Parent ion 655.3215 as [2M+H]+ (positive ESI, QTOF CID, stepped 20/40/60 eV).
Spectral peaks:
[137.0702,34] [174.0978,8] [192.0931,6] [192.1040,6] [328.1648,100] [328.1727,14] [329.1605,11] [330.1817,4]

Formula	C18H21N3O3
Fragments	328.1648 C18H22N3O3+; 137.0702 C7H9N2O+
Smiles	CCCc1cc(C(=O)N2CC(C(=O)O)C(c3ccccc3)C2)[nH]n1
Name	rac-(3R,4R)-4-phenyl-1-(3-propyl-1H-pyrazole-5-carbonyl)pyrrolidine-3-carboxylic acid
